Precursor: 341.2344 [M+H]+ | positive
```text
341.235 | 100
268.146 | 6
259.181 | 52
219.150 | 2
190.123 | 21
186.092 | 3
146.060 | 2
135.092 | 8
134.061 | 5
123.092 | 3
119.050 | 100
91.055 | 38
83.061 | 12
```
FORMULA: C20H28N4O
DIAGNOSTIC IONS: 91.055 = benzyl/tropylium
SMILES: c1(CN2CCCC2c2ccnn2C)cccc(C(=O)NCC(C)C)c1
INSTRUMENT: Bruker timsTOF Pro 2
COLLISION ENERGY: 20/40/60 eV combined
CCS: 181.9
